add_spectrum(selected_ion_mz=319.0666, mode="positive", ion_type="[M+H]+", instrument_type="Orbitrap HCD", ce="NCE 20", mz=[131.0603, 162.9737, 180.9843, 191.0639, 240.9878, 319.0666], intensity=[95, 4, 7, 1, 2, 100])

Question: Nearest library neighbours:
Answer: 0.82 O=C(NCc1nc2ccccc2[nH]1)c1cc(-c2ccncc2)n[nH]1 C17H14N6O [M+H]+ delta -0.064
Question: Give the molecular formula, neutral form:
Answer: C16H15ClN2OS
Question: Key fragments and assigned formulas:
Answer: 131.0603 C8H7N2+
Question: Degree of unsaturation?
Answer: 10
Question: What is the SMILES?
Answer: Clc1ccc(OCCSCc2nc3ccccc3[nH]2)cc1
